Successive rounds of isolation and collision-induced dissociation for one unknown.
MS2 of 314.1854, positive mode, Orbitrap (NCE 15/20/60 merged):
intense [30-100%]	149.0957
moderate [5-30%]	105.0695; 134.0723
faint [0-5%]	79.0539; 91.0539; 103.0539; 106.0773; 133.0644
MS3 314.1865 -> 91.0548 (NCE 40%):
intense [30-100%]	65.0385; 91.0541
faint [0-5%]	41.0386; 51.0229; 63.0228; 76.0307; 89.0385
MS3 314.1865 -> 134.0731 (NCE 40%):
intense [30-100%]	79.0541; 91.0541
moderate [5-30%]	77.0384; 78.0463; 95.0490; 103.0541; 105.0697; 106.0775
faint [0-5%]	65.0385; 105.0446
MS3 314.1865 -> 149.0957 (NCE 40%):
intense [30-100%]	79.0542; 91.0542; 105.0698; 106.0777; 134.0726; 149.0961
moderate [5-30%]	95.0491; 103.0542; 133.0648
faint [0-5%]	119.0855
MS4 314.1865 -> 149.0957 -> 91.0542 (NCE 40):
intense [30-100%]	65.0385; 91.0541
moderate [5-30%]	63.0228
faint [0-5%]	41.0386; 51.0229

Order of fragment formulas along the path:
C18H24N3O2+ -(C11H17N3O2)-> C7H7+
C18H24N3O2+ -(C9H14N3O)-> C9H10O+
C18H24N3O2+ -(C8H11N3O)-> C10H13O+ -(C3H6O)-> C7H7+
{"adduct": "[M+H]+", "formula": "C18H23N3O2", "smiles": "COc1c(C)cc(CN(C)C(=O)c2n[nH]c3c2CCC3)cc1C"}
